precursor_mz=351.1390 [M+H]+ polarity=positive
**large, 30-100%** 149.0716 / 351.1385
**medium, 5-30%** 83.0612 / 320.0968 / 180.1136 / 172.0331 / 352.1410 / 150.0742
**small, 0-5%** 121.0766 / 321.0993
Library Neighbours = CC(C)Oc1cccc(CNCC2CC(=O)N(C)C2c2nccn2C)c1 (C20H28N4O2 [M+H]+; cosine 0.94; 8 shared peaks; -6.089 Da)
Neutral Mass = 350.1310
Candidate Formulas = C17H20ClFN4O (+2.2 ppm), C25H18O2 (+3.0 ppm), C12H25F2O7P (+3.2 ppm), C15H22N6S2 (-8.6 ppm), C18H23FN2S2 (+8.7 ppm); 82 CHNOPSFCl formulas within 10 ppm
Formula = C17H20ClFN4O
Precursor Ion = C17H21ClFN4O+
Fragments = 320.0968 C16H16ClFN3O+; 149.0716 C8H9N2O+; 83.0612 C4H7N2+
Rdbe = 9
Groups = lactam, secondary amine, benzene ring, imidazole, aryl fluoride, aryl chloride
Smiles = CN1C(=O)CC(CNCc2cc(Cl)ccc2F)C1c1nccn1C
Instrument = Bruker timsTOF Pro 2
Collision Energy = 20 eV
Ccs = 179.5
